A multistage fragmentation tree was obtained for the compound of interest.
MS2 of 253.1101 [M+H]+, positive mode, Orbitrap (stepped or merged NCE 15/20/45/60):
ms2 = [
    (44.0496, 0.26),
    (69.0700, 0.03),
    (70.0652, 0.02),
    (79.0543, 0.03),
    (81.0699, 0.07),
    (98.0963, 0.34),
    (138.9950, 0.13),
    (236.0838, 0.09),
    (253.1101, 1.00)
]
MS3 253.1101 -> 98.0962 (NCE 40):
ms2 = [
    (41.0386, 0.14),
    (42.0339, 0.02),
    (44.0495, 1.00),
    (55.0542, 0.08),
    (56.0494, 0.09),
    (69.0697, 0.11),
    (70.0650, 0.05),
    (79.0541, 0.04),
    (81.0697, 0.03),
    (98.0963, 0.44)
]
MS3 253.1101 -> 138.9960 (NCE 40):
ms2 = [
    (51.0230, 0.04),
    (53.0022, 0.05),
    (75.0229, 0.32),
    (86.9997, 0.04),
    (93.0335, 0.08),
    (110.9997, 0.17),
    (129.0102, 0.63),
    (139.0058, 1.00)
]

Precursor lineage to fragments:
C13H18ClN2O+ -(C7H6ClNO)-> C6H12N+
{"formula": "C13H17ClN2O", "smiles": "O=C(NC1CCCNCC1)c1cccc(Cl)c1", "name": "N-(Azepan-4-yl)-3-chlorobenzamide"}
